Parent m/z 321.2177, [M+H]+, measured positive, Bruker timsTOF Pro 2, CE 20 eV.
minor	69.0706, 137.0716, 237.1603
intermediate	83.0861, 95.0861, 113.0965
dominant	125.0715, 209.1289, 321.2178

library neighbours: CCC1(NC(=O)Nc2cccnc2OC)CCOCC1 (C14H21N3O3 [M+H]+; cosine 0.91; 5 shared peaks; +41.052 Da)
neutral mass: 320.2100
formula: C18H28N2O3
precursor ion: C18H29N2O3+
fragments: 209.1289 C11H17N2O2+; 125.0715 C6H9N2O+; 113.0965 C7H13O+; 95.0861 C7H11+; 83.0861 C6H11+
name: 3,3-dimethyl-N-{[2-(oxan-4-yloxy)pyridin-4-yl]methyl}oxan-4-amine
smiles: CC1(C)COCCC1NCc1ccnc(OC2CCOCC2)c1
